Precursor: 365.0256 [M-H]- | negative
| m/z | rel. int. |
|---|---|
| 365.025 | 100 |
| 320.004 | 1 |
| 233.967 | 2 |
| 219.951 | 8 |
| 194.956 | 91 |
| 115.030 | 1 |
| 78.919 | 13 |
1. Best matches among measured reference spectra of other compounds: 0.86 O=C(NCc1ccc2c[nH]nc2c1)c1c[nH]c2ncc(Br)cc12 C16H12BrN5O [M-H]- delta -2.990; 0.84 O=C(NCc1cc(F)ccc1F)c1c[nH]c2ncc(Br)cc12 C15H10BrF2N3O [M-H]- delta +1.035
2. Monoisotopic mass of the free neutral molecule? 366.0328
3. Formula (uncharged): C14H15BrN4O3
4. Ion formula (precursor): C14H14BrN4O3-
5. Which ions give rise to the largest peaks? 219.951 C8H3BrN3-; 194.956 C7H4BrN2-; 78.919 Br-
6. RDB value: 9
7. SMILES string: NC(=O)C1CCC(CNC(=O)c2c[nH]c3ncc(Br)cc23)O1
8. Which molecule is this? 5-bromo-N-[(5-carbamoyloxolan-2-yl)methyl]-1H-pyrrolo[2,3-b]pyridine-3-carboxamide
9. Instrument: Bruker timsTOF Pro 2
10. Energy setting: 20/40/60 eV combined
11. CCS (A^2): 177.1
